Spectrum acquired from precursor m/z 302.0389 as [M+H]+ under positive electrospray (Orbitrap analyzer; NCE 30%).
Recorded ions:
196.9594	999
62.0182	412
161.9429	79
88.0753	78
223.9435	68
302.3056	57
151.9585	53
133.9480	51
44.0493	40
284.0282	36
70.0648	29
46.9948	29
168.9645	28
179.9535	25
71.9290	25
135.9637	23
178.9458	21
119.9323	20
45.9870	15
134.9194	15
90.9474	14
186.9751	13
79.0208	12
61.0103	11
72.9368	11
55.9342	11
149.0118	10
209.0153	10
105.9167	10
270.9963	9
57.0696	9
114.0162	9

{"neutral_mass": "301.0314", "formula": "C12H16BrNO3", "precursor_ion": "C12H17BrNO3+"}
